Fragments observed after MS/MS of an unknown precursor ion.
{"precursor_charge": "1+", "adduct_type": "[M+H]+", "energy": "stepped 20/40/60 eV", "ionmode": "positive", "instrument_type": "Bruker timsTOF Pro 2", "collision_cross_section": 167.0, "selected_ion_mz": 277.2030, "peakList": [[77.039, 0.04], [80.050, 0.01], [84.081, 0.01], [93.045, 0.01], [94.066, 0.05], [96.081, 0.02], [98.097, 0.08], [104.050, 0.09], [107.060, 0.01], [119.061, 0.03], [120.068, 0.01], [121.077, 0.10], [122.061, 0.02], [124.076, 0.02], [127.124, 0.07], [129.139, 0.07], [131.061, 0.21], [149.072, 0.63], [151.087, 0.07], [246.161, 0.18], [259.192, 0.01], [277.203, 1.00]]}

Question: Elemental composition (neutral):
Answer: C15H24N4O
Question: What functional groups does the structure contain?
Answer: amide; secondary amine; piperidine; pyrimidine
Question: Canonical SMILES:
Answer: CNCC1CCCN(C(=O)c2cncnc2C(C)C)C1
